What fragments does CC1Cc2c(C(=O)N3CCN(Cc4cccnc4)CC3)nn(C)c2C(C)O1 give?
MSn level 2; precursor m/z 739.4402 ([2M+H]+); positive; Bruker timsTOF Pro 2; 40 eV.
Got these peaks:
+++ [>30%]: [277.1667 [C14H21N4O2+] / 370.2241 [C20H28N5O2+]]
+ [<5%]: [94.0679 / 193.0961 [C10H13N2O2+]]
Collision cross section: 283.1
